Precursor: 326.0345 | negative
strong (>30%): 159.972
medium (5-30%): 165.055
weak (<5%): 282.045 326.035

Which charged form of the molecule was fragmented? [M-H]-. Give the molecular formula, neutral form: C15H15Cl2NO3. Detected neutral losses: CO2 (carbon dioxide) to 282.045. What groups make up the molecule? carboxylic acid, amide, benzene ring, aryl chloride. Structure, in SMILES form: O=C(O)C1C2CCC(C2)C1C(=O)Nc1ccc(Cl)c(Cl)c1. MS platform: Orbitrap ID-X. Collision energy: 30% (normalized).
